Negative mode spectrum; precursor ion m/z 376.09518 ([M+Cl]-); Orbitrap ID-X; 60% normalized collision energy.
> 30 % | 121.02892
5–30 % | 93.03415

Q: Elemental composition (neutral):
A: C19H19NO5
Q: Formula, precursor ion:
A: C19H19ClNO5-
Q: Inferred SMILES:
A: COC(=O)c1ccc(C(=O)NCC2(O)CCOc3ccccc32)cc1
